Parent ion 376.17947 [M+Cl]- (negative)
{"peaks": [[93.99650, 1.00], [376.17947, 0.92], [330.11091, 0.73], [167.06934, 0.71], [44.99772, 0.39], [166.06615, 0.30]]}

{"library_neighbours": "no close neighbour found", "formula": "C20H27N3O2", "precursor_ion": "C20H27ClN3O2-", "smiles": "C1CCCC2C1NC(=O)CN2C(=O)NCC1(C)Cc2ccccc2C1", "instrument": "Orbitrap ID-X, MSn scans merged into one pseudo-MS2", "collision_energy": "merged NCE 15/20/40/60"}
